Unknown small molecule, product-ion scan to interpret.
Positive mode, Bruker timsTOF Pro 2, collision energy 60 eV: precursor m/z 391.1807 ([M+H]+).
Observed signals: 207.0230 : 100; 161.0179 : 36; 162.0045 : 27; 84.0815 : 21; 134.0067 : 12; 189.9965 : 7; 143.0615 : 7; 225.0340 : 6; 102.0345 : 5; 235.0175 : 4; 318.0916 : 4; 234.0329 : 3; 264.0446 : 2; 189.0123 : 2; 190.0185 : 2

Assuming [M+H]+, subtracting the adduct gives 391.1807 - 1.0073 = 390.1734 Da for the neutral.
A 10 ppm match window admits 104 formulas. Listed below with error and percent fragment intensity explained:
C12H26N10OS2 +0.5 ppm, 77%
C13H25F3N4O6 +2.1 ppm, 77%
C19H26N4O3S +2.2 ppm, 88%
C18H28ClFN2O4 +3.2 ppm, 72%
C17H28FN2O5P +3.7 ppm, 76%
Formula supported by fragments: C19H26N4O3S, +2.2 ppm, RDBE 9.
Fragment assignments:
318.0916 C15H16N3O3S+, loss of C4H11N
235.0175 C10H7N2O3S+, loss of C9H20N2
189.9965 C9H4NO2S+, loss of C10H23N3O
161.0179 C8H5N2S+, loss of C11H22N2O3
143.0615 C9H7N2+, loss of C10H20N2O3S
84.0815 C5H10N+, loss of C14H17N3O3S; tetrahydropyridinium (piperidine type)
Correct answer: CC(C)(C)N1CCC(NC(=O)c2nccc3c(S(N)(=O)=O)cccc23)CC1 with formula C19H26N4O3S
